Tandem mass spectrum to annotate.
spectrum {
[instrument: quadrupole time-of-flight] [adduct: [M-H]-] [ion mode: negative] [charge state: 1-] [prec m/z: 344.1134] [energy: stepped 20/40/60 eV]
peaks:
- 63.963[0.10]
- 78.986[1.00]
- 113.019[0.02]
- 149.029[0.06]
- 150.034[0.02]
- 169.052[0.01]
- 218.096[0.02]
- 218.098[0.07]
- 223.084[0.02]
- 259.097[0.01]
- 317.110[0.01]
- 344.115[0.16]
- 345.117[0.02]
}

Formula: C16H21F2NO3S
Suggested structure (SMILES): CS(=O)(=O)CCC(=O)NC(c1ccc(F)cc1F)C1CCCC1
